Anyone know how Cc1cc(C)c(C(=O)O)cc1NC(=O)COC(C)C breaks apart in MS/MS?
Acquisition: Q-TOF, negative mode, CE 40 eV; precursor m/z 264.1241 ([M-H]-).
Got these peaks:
large (> 30 %)	120.081
medium (5–30 %)	74.025; 116.071; 130.067
small (≤ 5 %)	121.065; 145.053; 159.068; 160.075
